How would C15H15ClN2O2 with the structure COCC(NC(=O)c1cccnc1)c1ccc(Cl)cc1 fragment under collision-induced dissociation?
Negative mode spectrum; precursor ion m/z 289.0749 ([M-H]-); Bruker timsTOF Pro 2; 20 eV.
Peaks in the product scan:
|| m/z || 相対強度 || 帰属 ||
|| 257.049 || 100 || C14H10ClN2O- ||
|| 120.045 || 24 || C7H6NO- ||
|| 289.073 || 3 || C15H14ClN2O2- ||
CCS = 169.6
